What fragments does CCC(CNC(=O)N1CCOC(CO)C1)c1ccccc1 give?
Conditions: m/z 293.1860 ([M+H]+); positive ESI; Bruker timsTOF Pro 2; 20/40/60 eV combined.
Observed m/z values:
ProductMz Abundance
74.060 42
88.076 26
91.055 221
100.076 113
118.087 1000
144.067 45
293.187 195
CCS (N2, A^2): 165.0
